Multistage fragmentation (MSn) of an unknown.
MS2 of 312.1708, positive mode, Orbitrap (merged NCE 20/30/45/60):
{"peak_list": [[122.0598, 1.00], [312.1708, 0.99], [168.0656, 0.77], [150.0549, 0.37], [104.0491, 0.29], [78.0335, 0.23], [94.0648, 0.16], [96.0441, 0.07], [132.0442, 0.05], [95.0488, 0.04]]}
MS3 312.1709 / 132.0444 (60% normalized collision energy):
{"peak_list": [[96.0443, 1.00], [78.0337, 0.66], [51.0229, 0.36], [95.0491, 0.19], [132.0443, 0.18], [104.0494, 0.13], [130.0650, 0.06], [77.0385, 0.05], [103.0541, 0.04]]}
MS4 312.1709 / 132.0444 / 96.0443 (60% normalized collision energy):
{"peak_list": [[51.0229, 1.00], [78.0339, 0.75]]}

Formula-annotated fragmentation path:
C18H22N3O2+, minus C10H16N2O gives C8H6NO+, minus C3 gives C5H6NO+
1. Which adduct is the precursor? [M+H]+
2. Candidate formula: C18H21N3O2
3. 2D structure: CCOc1cccnc1C(=O)N1CCC(Cc2ccncc2)C1
